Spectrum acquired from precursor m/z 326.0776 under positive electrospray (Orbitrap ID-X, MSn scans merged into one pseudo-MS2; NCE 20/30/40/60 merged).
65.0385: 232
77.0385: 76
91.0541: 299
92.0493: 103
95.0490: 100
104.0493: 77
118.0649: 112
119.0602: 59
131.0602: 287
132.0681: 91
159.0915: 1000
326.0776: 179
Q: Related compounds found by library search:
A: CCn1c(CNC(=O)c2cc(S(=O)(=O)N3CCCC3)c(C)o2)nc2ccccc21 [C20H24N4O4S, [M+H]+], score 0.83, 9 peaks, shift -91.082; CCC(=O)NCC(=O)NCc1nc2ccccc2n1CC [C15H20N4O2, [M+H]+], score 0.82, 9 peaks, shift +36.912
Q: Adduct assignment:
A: [M+H]+
Q: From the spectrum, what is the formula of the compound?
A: C17H15N3S2
Q: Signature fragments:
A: 77.0385 = phenyl
Q: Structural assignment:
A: CCn1c(CSc2nc3ccccc3s2)nc2ccccc21
